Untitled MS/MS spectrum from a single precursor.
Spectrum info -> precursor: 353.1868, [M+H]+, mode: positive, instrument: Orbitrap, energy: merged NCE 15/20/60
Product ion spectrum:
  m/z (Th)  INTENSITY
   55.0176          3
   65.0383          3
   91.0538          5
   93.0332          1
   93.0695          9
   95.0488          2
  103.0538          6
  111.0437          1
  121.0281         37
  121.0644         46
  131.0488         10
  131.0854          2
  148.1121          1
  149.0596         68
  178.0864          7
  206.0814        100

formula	C21H24N2O3
smiles	CCOc1ccccc1C(=O)NCC(=O)NC1CC(c2ccccc2)C1
